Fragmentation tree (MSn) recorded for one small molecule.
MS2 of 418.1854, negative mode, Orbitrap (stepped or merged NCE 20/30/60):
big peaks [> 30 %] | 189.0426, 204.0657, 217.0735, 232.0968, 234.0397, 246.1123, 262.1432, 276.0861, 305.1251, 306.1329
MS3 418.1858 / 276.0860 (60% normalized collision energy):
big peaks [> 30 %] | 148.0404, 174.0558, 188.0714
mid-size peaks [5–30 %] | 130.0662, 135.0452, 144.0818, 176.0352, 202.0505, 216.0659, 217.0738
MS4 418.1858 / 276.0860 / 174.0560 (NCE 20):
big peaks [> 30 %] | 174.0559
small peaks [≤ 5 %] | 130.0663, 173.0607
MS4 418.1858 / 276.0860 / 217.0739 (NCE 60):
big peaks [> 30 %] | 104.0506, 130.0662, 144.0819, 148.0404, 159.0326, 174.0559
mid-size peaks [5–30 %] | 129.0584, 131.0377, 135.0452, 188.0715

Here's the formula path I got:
C22H28NO7-, minus C8H14O2 gives C14H14NO5-, minus C4H6O3 gives C10H8NO2-
{"adduct": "[M-H]-", "formula": "C22H29NO7", "smiles": "CCC(C)C(C(=O)O)N1Cc2c(OCC=C(C)C)c(C)c(OC)c(C(=O)O)c2C1=O"}
